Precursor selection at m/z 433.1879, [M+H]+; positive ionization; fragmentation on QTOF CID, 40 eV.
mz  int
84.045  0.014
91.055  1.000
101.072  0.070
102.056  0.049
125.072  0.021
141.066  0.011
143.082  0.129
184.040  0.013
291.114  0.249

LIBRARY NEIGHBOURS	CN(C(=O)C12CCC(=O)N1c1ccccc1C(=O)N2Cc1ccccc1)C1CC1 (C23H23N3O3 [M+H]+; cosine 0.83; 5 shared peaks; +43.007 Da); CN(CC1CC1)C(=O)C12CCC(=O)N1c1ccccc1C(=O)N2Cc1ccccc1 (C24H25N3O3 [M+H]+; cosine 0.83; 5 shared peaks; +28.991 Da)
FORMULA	C24H24N4O4
PRECURSOR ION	C24H25N4O4+
FRAGMENTS	291.114 C18H15N2O2+, 143.082 C6H11N2O2+, 101.072 C4H9N2O+, 91.055 C7H7+
DIAGNOSTIC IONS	91.055 = benzyl/tropylium
GROUPS	amide; lactam; benzene ring
SMILES	CC(=O)N1CC(NC(=O)C23CCC(=O)N2c2ccccc2C(=O)N3Cc2ccccc2)C1
